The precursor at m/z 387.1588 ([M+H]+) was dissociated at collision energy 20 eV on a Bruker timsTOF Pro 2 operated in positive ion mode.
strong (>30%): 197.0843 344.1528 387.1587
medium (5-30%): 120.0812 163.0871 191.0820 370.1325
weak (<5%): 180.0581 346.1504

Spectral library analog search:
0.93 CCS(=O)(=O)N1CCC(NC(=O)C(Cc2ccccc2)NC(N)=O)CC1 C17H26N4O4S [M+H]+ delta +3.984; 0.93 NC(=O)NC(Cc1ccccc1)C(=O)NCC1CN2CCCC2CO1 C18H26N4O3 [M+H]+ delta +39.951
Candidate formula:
C20H23ClN4O2
What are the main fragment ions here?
370.1325 C20H21ClN3O2+, 344.1528 C19H23ClN3O+, 197.0843 C10H14ClN2+
Name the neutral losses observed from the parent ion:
H3N (ammonia) to 370.1325; CHNO (isocyanic acid) to 344.1528
SMILES:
NC(=O)NC(Cc1ccccc1)C(=O)NC1CCN(c2ccc(Cl)cc2)C1
